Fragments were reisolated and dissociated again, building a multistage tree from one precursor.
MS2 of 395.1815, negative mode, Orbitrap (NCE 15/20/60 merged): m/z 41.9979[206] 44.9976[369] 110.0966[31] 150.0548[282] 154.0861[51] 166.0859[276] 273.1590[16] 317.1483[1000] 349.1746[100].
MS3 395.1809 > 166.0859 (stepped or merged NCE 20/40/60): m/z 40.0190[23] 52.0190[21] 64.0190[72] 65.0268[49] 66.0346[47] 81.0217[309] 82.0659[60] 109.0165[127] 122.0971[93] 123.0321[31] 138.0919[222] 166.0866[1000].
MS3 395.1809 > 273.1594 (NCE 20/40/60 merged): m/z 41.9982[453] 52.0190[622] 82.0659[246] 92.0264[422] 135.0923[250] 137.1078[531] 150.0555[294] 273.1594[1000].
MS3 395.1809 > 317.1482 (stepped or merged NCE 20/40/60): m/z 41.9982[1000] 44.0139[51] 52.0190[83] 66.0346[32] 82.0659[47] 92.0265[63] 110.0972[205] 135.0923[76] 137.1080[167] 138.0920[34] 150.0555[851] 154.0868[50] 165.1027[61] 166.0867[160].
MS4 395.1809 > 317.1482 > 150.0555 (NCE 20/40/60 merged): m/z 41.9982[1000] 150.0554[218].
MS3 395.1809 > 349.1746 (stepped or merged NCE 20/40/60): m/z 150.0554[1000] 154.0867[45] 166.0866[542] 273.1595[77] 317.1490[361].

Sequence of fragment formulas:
C19H27N2O7- -(C3H6O5)-> C16H21N2O2-
C19H27N2O7- -(CH2O2)-> C18H25N2O5-
How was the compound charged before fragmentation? [M+HCOO]-
Q: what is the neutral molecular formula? C18H26N2O5
SMILES: COC(=O)C(CC(C)C)NC(=O)CCNC(=O)c1cccc(OC)c1
